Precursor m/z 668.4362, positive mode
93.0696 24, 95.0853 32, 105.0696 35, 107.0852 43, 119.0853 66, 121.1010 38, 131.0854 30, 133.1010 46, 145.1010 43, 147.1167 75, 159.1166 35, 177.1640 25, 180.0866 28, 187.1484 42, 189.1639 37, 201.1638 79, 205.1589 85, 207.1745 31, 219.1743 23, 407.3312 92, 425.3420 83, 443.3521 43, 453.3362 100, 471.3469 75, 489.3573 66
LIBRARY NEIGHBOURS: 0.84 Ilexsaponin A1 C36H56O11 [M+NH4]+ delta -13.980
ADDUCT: [M+NH4]+
FORMULA: C36H58O10
FRAGMENTS: 453.3362 C30H45O3+; 425.3420 C29H45O2+; 407.3312 C29H43O+; 205.1589 C14H21O+; 201.1638 C15H21+
CLASS: Prenol lipids / Terpene glycosides
NP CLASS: Terpenoids > Triterpenoids > Ursane and Taraxastane triterpenoids
GROUPS: ester; alcohol; glycoside
SMILES: CC1CCC2(C(=O)OC3OC(CO)C(O)C(O)C3O)CCC3(C)C(=CCC4C5(C)CC(O)C(O)C(C)(C)C5CCC43C)C2C1(C)O
INSTRUMENT: Orbitrap ID-X
COLLISION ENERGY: stepped or merged NCE 15/20/60
